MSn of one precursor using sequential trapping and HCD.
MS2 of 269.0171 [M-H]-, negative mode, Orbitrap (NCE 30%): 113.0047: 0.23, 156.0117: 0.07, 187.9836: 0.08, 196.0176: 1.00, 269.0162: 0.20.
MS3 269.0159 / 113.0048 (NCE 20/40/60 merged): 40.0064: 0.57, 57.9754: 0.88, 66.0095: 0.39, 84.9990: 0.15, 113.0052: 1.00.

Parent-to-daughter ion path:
C9H9N4O2S2-, minus C6H6NO2S gives C3H3N3S-
Q: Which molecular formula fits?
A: C9H10N4O2S2
Q: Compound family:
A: Benzenoids > Benzene and substituted derivatives > Benzenesulfonamides
Q: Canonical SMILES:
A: Cc1nnc(NS(=O)(=O)c2ccc(N)cc2)s1
Q: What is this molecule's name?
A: sulfamethizole
